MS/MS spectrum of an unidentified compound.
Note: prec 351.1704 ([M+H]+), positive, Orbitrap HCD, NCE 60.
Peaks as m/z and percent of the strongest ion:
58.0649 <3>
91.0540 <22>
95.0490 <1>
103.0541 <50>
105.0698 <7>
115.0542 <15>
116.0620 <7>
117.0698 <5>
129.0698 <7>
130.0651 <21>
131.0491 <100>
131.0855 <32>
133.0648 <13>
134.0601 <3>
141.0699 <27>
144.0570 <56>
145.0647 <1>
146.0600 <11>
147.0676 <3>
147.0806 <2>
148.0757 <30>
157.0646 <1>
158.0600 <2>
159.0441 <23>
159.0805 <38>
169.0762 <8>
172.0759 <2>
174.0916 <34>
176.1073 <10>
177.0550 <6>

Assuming [M+H]+, subtracting the adduct gives 351.1704 - 1.0073 = 350.1631 Da for the neutral.
Searched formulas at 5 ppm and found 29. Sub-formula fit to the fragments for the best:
C21H22N2O3 +0.2 ppm, 100%
C14H22N8OS -1.7 ppm, 96%
C18H23FN2O4 -3.0 ppm, 100%
C15H23N6O2P +3.2 ppm, 99%
C14H19FN8O2 +4.6 ppm, 99%
Tied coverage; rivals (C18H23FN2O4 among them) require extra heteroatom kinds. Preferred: C21H22N2O3, +0.2 ppm, RDBE 12.
MS2 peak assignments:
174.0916 C11H12NO+, loss of C10H11NO2
159.0805 C11H11O+, loss of C10H12N2O2
159.0441 C10H7O2+, loss of C11H16N2O
148.0757 C9H10NO+, loss of C12H13NO2
144.0570 C10H8O+, loss of C11H15N2O2
141.0699 C11H9+, loss of C10H14N2O3
131.0855 C10H11+, loss of C11H12N2O3
131.0491 C9H7O+, loss of C12H16N2O2
103.0541 C8H7+, loss of C13H16N2O3
The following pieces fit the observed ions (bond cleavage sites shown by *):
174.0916 *N1Cc2ccc(O)cc2C2(CC2)C1
159.0805 *Cc1ccc(O)cc1C1(C*)CC1
159.0441 *C(=O)CCc1ccccc1C(*)=O
148.0757 *CCc1ccccc1C(N)=O
The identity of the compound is NC(=O)c1ccccc1CCC(=O)N1Cc2ccc(O)cc2C2(CC2)C1, formula C21H22N2O3.
